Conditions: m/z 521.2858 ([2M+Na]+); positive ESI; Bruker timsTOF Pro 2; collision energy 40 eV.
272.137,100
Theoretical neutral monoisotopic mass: 249.1477. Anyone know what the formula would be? C13H19N3O2. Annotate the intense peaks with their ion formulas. 272.137 C13H19N3NaO2+.
